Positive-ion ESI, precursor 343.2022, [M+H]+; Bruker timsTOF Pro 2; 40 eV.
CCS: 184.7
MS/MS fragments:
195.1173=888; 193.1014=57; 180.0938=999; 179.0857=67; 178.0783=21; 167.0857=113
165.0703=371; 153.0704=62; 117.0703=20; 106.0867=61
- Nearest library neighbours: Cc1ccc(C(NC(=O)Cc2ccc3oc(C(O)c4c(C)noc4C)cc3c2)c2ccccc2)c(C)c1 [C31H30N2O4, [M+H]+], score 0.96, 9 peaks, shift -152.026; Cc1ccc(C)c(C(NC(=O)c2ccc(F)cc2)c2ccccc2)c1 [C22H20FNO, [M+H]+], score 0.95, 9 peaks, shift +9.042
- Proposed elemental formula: C20H26N2O3
- Product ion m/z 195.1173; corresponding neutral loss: C5H12N2O3
- Assigned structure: COCC(O)CNC(=O)NC(c1ccccc1C)c1ccccc1C
